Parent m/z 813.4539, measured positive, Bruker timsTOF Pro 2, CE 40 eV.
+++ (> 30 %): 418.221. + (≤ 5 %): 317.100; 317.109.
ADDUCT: [2M+Na]+
FORMULA: C22H29N5O2
